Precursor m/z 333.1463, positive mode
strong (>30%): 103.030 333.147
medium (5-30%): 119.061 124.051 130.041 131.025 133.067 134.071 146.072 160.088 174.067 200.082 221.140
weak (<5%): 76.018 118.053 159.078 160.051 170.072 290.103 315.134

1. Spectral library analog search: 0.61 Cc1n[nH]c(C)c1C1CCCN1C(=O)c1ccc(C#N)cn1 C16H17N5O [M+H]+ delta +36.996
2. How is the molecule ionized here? [M+H]+
3. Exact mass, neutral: 332.1386
4. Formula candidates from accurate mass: C16H25ClO5 (-0.1 ppm), C18H16N6O (+1.4 ppm), C17H20N2O5 (+5.4 ppm), C15H20N6OS (-8.8 ppm); 58 CHNOPSFCl formulas within 10 ppm
5. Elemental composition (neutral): C18H16N6O
6. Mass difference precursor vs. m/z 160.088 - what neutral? C9H7N3O
7. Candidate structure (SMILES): N#Cc1ccc(C(=O)N2CCN(c3nc4ccccc4[nH]3)CC2)nc1
8. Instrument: Bruker timsTOF Pro 2
9. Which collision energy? 20/40/60 eV combined
10. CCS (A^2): 181.9
